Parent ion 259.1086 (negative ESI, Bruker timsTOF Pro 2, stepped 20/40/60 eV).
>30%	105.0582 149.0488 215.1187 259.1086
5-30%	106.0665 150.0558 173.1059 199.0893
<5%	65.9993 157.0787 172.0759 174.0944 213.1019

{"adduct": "[M-H]-", "formula": "C14H16N2O3", "smiles": "Cc1cc(C(=O)O)ccc1NCc1c(C)noc1C"}
